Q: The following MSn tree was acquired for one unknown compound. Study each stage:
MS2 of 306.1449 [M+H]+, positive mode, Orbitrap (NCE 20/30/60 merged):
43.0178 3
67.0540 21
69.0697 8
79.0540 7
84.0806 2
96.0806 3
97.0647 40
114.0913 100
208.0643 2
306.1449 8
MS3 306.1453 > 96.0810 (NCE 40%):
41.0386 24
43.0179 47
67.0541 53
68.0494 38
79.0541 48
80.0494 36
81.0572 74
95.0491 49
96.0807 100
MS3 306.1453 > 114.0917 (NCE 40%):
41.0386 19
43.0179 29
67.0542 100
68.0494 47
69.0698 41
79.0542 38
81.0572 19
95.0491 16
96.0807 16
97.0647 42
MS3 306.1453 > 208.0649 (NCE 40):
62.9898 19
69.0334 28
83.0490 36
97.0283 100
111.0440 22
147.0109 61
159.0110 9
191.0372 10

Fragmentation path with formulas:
C15H20N3O4+ -(C9H10N2O4)-> C6H10N+
C15H20N3O4+ -(C9H8N2O3)-> C6H12NO+
Question: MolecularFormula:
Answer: C15H19N3O4
Question: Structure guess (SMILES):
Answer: NC(C(=O)Nc1ccc2c(c1)OCC(=O)N2)C1CCOCC1
